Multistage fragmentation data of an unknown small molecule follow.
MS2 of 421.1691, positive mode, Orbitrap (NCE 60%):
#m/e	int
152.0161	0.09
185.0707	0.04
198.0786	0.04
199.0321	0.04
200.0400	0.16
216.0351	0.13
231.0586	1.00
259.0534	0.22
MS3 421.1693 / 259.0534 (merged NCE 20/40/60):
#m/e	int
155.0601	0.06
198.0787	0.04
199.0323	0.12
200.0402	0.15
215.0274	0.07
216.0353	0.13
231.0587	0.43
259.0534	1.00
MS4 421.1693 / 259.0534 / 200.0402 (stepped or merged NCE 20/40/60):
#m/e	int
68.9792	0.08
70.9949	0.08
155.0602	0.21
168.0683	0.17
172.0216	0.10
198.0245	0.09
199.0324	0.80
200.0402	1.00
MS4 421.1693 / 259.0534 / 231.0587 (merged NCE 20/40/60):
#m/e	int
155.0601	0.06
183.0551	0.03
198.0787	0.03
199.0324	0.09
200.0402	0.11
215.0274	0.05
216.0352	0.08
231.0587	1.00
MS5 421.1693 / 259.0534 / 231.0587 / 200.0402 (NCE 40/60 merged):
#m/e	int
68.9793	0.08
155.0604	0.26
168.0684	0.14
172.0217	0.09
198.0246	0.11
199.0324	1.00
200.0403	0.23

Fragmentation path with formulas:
C23H25N4O2S+, minus C10H14N2 gives C13H11N2O2S+, minus C2H3O2 gives C11H8N2S+
C23H25N4O2S+, minus C10H14N2 gives C13H11N2O2S+, minus CO gives C12H11N2OS+, minus CH3O gives C11H8N2S+
1. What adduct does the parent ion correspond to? [M+H]+
2. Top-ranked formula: C23H24N4O2S
3. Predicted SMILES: c1ccccc1N1CCN(C(=O)CSc2ccc(-c3ccccc3OC)nn2)CC1
